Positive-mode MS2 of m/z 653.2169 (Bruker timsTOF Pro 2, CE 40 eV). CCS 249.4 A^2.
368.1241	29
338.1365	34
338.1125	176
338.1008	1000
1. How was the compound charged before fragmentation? [2M+Na]+
2. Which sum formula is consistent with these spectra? C14H21NO5S
